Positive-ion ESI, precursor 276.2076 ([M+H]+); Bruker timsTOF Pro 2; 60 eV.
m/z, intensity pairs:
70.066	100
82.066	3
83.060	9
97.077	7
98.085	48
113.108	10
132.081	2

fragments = 113.108 C6H13N2+; 98.085 C5H10N2+; 97.077 C5H9N2+; 83.060 C4H7N2+; 70.066 C4H8N+
formula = C16H25N3O
rdbe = 6
groups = amide; tertiary amine; benzene ring; piperazine
smiles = CC(C)c1cccc(NC(=O)CN2CCN(C)CC2)c1
